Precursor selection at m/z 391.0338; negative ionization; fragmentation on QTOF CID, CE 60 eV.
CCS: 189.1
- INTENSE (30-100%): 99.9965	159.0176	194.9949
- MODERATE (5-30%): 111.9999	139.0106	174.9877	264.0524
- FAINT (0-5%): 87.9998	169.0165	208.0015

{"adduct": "[M-H]-", "candidate_formulas": "C15H13Cl2F3N4O (-2.0 ppm), C17H11F6O2P (+2.5 ppm), C16H13F4O5P (-6.6 ppm), C13H17N2O8PS (-8.3 ppm), C15H8N10S2 (+9.2 ppm); 236 CHNOPSFCl formulas within 10 ppm", "formula": "C15H13Cl2F3N4O", "fragments": "194.9949 C6H3ClF3N2-; 174.9877 C6H2ClF2N2-; 159.0176 C6H2F3N2-; 139.0106 C6HF2N2-; 99.9965 C4H3ClN-", "name": "1-(4-chloro-1H-pyrrole-2-carbonyl)-4-[3-chloro-5-(trifluoromethyl)pyridin-2-yl]piperazine", "smiles": "O=C(c1cc(Cl)c[nH]1)N1CCN(c2ncc(C(F)(F)F)cc2Cl)CC1"}
